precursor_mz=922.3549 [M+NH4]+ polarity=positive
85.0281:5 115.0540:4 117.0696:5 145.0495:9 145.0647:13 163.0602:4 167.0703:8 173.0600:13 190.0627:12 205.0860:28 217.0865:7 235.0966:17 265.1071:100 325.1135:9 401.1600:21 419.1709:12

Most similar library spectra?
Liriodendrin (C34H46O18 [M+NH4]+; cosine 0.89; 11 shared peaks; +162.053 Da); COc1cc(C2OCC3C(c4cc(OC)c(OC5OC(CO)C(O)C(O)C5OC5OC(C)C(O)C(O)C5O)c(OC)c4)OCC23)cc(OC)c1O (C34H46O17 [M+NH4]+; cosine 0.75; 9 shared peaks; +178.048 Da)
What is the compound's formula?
C40H56O23
Which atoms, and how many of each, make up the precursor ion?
C40H60NO23+
Into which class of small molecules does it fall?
Lignan glycosides
Molecular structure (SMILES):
COc1cc(C2OCC3C(c4cc(OC)c(OC5OC(COC6OC(CO)C(O)C(O)C6O)C(O)C(O)C5O)c(OC)c4)OCC23)cc(OC)c1OC1OC(CO)C(O)C(O)C1O
Instrument:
Orbitrap ID-X
Collision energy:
stepped or merged NCE 15/20/60
